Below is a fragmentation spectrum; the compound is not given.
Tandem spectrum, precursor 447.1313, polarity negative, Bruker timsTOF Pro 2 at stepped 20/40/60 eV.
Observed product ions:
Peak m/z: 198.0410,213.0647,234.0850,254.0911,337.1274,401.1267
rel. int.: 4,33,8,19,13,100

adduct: [M+HCOO]-
neutral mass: 402.1337
precursor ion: C18H22F3N4O4S-
fragments: 401.1267 C17H20F3N4O2S-; 254.0911 C12H11F3N3-; 234.0850 C12H10F2N3-
neutral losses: CH2O2 (formic acid from the adduct) to 401.1267
formula: C17H21F3N4O2S
rdbe: 8
groups: amide; pyridine; pyrazole; trifluoromethyl
smiles: c1(C)nn(-c2ccc(C(F)(F)F)cn2)c(C)c1CC(=O)NCC(C)S(C)=O
